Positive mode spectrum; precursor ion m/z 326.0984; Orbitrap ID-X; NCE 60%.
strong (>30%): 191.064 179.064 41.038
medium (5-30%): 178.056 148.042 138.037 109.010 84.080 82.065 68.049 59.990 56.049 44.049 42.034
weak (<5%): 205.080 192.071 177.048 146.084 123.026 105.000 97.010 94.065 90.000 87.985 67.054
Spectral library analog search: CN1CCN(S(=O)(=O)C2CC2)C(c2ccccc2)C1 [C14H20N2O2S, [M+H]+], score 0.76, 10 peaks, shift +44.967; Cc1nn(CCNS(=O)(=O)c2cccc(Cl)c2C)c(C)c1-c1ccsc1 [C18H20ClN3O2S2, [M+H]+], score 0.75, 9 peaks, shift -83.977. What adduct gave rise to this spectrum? [M+H]+. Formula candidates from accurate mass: C19H13F2NO2 (-1.0 ppm), C11H15ClF3N5O (-1.8 ppm), C14H19N3O2S2 (-2.3 ppm), C22H12FNO (+2.6 ppm), C9H19F3NO6P (+2.8 ppm); 31 CHNOPSFCl formulas within 5 ppm. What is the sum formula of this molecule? C14H19N3O2S2. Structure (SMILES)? Cc1nn(CCNS(=O)(=O)C2CC2)c(C)c1-c1cccs1.
